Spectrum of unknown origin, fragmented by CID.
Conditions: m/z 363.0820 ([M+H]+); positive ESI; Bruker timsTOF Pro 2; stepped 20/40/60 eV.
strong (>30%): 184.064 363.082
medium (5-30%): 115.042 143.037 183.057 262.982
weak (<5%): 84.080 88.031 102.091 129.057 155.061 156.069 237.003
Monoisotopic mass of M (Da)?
362.0742
Composition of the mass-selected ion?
C16H20BrN4O+
Which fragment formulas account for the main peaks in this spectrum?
262.982 C11H8BrN2O+, 184.064 C11H8N2O+, 183.057 C11H7N2O+
Give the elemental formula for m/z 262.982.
C11H8BrN2O+
Assign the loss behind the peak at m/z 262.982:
C5H12N2
What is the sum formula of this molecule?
C16H19BrN4O
How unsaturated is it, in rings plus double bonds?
9
Annotated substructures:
amide; primary amine; benzene ring; pyrrolidine; pyrazole; aryl bromide
Structure, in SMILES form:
Cc1cc(C(=O)N2CCC(CN)C2)nn1-c1ccc(Br)cc1
